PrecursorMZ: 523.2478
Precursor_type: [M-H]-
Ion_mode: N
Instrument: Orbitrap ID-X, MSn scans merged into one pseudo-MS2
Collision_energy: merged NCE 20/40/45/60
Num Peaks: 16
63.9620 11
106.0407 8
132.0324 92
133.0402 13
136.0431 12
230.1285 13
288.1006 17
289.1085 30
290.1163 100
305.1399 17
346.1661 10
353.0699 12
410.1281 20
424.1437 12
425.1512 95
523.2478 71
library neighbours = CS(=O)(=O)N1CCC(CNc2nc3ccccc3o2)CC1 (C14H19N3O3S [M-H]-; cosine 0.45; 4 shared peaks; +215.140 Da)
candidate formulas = C24H38Cl2N8O (+1.0 ppm), C24H37ClF4N4O2 (+1.8 ppm), C17H39F2N6O8P (+3.0 ppm), C27H36N6O3S (-3.6 ppm); 150 CHNOPSFCl formulas within 5 ppm
formula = C27H36N6O3S
rdbe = 13
class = Benzenoids > Benzene and substituted derivatives > Benzenesulfonamides
name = Fedratinib
smiles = Cc1cnc(Nc2ccc(OCCN3CCCC3)cc2)nc1Nc1cccc(S(=O)(=O)NC(C)(C)C)c1
